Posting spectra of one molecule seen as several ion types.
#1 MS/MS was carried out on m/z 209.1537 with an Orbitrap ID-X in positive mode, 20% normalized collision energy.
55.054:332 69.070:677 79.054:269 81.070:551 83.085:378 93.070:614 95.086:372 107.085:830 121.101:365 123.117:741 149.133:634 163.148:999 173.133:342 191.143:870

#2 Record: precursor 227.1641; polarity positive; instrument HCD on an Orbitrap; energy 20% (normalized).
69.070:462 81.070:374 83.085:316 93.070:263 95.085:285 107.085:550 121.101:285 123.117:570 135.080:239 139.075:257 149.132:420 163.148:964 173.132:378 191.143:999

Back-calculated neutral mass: 226.1570 from 209.1537 as [M+H-H2O]+, 226.1568 from 227.1641 as [M+H]+.
Identify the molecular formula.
C13H22O3
Assign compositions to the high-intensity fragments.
from the [M+H]+ precursor, 191.143 C13H19O+; 163.148 C12H19+; 123.117 C9H15+; 107.085 C8H11+; 69.070 C5H9+
Molecule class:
Fatty Acyls / Fatty alcohols
What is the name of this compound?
(2S)-2-[(6S)-7-hydroxy-6-methyloctyl]-2H-furan-5-one
What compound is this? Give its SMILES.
CC(O)C(C)CCCCCC1C=CC(=O)O1
Exam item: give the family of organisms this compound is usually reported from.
Streptomycetaceae
